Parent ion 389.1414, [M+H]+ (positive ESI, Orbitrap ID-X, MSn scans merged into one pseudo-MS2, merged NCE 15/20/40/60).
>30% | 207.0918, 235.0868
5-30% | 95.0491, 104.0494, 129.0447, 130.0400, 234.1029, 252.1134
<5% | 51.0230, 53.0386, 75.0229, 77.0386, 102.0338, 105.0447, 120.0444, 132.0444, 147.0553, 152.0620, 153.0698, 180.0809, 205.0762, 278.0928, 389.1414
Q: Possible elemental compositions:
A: C22H17FN4O2 (+1.5 ppm), C19H18F2N4O3 (-1.5 ppm), C12H24N2O12 (+3.1 ppm), C13H24Cl2F2N6O (-4.0 ppm); 64 CHNOPSFCl formulas within 5 ppm
Q: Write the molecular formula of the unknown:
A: C22H17FN4O2
Q: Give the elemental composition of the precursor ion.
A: C22H18FN4O2+
Q: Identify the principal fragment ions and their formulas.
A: 235.0868 C15H11N2O+, 207.0918 C14H11N2+, 129.0447 C8H5N2+
Q: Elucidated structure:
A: O=C(Nc1ccccc1F)NC1N=C(c2ccccc2)c2ccccc2NC1=O
